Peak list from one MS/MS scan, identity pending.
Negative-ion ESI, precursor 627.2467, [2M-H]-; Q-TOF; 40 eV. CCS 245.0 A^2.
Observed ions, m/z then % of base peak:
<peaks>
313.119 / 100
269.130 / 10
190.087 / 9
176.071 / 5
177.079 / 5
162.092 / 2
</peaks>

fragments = 313.119 C17H17N2O4-; 269.130 C16H17N2O2-; 190.087 C11H12NO2-; 176.071 C10H10NO2-
formula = C17H18N2O4
smiles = CCC(NC(=O)c1cccc(OCc2cccnc2)c1)C(=O)O
